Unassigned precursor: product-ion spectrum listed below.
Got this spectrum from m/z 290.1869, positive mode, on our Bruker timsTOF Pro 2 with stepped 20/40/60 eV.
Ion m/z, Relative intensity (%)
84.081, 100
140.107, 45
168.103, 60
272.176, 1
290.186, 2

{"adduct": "[M+H]+", "neutral_mass": "289.1790", "fragments": "168.103 C9H14NO2+, 140.107 C8H14NO+, 84.081 C5H10N+", "formula": "C16H23N3O2", "rdbe": "7", "groups": "amide, pyridine, piperidine", "smiles": "C1CCCC(C(=O)NCc2ncccc2C)N1C(=O)CC"}
